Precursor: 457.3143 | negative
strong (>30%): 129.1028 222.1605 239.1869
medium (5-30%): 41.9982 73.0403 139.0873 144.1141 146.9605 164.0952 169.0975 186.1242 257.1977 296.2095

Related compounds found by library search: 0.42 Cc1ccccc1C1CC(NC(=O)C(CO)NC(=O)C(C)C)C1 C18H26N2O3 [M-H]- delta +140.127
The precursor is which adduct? [M-H]-
What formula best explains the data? C21H42N6O5
List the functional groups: amide; alcohol; primary amine
What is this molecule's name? LSKL, Inhibitor of Thrombospondin (TSP-1)
Structure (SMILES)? CC(C)CC(N)C(=O)NC(CO)C(=O)NC(CCCCN)C(=O)NC(CC(C)C)C(N)=O
MS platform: Orbitrap ID-X
Energy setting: NCE 60%
